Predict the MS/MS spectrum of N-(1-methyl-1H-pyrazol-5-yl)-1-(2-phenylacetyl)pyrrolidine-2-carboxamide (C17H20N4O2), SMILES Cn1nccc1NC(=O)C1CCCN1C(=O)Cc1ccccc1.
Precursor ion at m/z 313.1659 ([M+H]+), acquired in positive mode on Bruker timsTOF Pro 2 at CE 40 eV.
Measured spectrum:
70.0651 [1.000]
91.0546 [0.222]
98.0715 [0.395]
195.1231 [0.021]
216.1024 [0.239]
Ion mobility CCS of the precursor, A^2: 172.1
